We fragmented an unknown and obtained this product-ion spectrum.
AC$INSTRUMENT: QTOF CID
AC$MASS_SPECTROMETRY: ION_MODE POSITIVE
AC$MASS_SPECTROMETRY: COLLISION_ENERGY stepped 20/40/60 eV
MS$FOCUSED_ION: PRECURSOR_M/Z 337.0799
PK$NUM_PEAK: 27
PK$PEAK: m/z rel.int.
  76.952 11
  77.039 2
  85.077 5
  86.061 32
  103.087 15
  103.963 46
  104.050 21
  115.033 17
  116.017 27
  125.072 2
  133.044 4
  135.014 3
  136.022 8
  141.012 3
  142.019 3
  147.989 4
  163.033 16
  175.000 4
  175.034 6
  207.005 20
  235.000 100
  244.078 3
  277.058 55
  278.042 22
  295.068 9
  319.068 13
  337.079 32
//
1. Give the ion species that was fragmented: [M+H]+
2. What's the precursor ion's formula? C14H17N4O2S2+
3. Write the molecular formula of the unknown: C14H16N4O2S2
4. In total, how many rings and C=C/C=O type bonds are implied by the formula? 9
5. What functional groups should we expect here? amide, thioether, benzene ring
6. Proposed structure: CC(=O)NCCNC(=O)CSc1nc(-c2ccccc2)ns1
